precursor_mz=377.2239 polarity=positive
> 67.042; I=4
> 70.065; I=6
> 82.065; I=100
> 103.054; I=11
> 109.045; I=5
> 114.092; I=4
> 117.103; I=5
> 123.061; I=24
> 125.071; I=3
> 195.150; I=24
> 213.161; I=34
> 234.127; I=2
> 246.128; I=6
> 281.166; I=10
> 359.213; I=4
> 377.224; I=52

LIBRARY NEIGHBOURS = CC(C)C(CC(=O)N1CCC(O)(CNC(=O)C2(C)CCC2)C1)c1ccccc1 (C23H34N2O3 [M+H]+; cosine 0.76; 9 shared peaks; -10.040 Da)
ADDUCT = [M+H]+
FORMULA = C21H29FN2O3
SMILES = N1(C(=O)CC(C)c2cccc(F)c2)CCC(O)(CNC(=O)CC2(C)CC2)C1
NAME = N-({1-[3-(3-fluorophenyl)butanoyl]-3-hydroxypyrrolidin-3-yl}methyl)-2-(1-methylcyclopropyl)acetamide
INSTRUMENT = Bruker timsTOF Pro 2
COLLISION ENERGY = stepped 20/40/60 eV
CCS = 185.3
